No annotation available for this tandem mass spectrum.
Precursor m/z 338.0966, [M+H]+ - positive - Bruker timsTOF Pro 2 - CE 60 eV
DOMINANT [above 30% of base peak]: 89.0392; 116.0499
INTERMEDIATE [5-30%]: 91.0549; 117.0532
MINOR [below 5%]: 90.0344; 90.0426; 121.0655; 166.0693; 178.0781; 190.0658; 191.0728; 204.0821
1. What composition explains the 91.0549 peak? C7H7+
2. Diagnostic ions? 91.0549 = benzyl/tropylium
3. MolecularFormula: C18H15N3O2S
4. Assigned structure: COc1ccccc1Cc1nnc(SCc2cccc(C#N)c2)o1
